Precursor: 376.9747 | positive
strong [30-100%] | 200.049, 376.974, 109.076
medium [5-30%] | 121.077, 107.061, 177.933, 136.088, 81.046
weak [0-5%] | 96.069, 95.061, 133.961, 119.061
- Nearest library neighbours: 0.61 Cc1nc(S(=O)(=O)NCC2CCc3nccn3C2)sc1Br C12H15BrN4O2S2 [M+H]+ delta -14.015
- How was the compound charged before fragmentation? [M+H]+
- Proposed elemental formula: C11H13BrN4O2S2
- Assign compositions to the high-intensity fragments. 200.049 C7H10N3O2S+; 121.077 C7H9N2+; 109.076 C6H9N2+
- Compound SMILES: Cc1nc(S(=O)(=O)NC2CCn3ccnc3C2)sc1Br
- Instrument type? Bruker timsTOF Pro 2
- Which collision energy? stepped 20/40/60 eV
- CCS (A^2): 174.3
